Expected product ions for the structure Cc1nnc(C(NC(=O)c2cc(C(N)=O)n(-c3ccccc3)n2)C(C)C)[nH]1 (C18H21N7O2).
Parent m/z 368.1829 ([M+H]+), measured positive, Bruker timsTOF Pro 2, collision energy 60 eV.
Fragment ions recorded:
strong (>30%): 96.0562 [C4H6N3+] 97.0639 110.0720 116.0501 138.1032 [C7H12N3+] 171.0561 [C10H7N2O+] 214.0618 [C11H8N3O2+]
medium (5-30%): 77.0395 [C6H5+] 82.0534 82.0663 [C5H8N+] 84.0567 [C3H6N3+] 89.0393 123.0799 142.0532 [C9H6N2+] 143.0609 [C9H7N2+]
CCS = 197.3
